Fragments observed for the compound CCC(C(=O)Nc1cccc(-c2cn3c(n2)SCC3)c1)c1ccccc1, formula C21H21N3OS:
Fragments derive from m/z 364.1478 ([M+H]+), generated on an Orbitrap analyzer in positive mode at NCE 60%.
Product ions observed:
strong (>30%): 91.0538 [C7H7+] 218.0748 [C11H12N3S+] 217.0669
medium (5-30%): 132.0679 119.0852 [C9H11+] 364.1483 [C21H22N3OS+]
weak (<5%): 190.0426 [C9H8N3S+] 334.1013 [C19H16N3OS+] 163.0323 201.0480 [C11H9N2S+] 172.0871 [C10H10N3+] 184.0876 [C11H10N3+]
